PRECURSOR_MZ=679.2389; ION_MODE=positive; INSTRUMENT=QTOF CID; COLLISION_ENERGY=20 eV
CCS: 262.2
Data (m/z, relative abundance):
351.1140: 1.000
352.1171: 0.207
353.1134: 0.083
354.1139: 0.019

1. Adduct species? [2M+Na]+
2. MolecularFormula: C18H20N2O2S
3. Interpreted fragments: 351.1140 C18H20N2NaO2S+
